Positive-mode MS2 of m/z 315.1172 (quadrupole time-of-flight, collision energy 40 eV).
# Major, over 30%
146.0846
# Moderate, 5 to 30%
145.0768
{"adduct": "[M+H]+", "neutral_mass": "314.1089", "precursor_ion": "C17H19N2O2S+", "fragments": "146.0846 C9H10N2+, 145.0768 C9H9N2+", "formula": "C17H18N2O2S", "rdbe": "10", "groups": "methoxy, benzene ring, pyridine, imidazole", "smiles": "COCc1ccc(S(=O)Cc2cn3cccc(C)c3n2)cc1"}
